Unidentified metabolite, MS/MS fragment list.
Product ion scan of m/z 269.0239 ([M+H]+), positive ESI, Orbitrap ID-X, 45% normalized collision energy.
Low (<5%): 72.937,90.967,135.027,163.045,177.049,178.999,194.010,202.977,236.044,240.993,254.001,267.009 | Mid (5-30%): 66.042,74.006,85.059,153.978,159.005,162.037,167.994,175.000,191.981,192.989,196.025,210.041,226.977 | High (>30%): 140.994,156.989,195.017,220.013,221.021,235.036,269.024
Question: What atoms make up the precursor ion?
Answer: C11H13N2S3+
Question: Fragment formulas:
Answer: 221.021 C10H9N2S2+, 220.013 C10H8N2S2+, 191.981 C8H4N2S2+
Question: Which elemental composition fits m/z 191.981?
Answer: C8H4N2S2+
Question: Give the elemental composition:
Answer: C11H12N2S3
Question: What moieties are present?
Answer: thioether, thiophene, pyrimidine
Question: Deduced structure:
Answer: CSc1nc2sc3c(c2c(=S)[nH]1)CCCC3
